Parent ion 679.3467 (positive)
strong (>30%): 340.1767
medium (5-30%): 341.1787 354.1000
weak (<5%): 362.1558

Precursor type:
[2M+H]+
Based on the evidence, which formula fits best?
C18H21N5O2
Label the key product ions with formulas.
340.1767 C18H22N5O2+
Instrument:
Bruker timsTOF Pro 2
CE:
20 eV
CCS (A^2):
259.9
